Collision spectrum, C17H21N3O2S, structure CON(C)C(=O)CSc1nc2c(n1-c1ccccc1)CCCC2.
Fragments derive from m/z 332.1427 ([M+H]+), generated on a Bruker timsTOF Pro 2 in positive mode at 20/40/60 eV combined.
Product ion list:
**intense** 332.143, 271.090, 229.080, 243.095, 170.096
**moderate** 211.124, 135.093, 201.049
CCS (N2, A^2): 178.8
